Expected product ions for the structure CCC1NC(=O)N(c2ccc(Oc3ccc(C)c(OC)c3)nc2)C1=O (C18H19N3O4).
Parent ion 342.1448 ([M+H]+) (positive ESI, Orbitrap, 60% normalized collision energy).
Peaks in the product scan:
[58.065, 6], [91.054, 22], [95.049, 5], [107.049, 9], [121.065, 6], [122.073, 43], [136.027, 7], [225.066, 19], [241.061, 3], [242.069, 15], [257.092, 100], [271.145, 6]
